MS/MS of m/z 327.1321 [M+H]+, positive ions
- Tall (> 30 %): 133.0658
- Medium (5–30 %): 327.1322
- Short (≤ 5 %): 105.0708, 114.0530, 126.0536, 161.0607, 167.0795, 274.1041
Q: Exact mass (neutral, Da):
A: 326.1242
Q: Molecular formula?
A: C16H17F3N2O2
Q: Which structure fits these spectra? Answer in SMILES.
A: N#CCCN(CCC(F)(F)F)C(=O)C1CCOc2ccccc21
Q: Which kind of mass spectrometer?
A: Bruker timsTOF Pro 2
Q: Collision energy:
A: 20 eV
Q: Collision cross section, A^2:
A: 165.7
